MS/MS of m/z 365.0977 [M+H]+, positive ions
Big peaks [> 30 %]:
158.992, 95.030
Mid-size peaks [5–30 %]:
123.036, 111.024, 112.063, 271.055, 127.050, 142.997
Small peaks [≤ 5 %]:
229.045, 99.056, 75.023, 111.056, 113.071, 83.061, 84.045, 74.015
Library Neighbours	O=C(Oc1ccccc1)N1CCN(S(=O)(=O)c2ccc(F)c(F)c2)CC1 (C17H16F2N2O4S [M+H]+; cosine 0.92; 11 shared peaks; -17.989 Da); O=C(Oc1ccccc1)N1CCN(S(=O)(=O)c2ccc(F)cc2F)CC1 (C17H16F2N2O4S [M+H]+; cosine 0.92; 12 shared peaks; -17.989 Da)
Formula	C17H17FN2O4S
Smiles	O=C(Oc1ccccc1)N1CCN(S(=O)(=O)c2ccccc2F)CC1
Instrument	Bruker timsTOF Pro 2
Collision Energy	40 eV
Ccs	178.7
